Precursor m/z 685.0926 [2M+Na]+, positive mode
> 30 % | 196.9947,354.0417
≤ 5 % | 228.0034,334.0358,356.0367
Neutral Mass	331.0512
Formula	C14H15F2NO2S2
Instrument	Bruker timsTOF Pro 2
Collision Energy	20/40/60 eV combined
Ccs	237.1
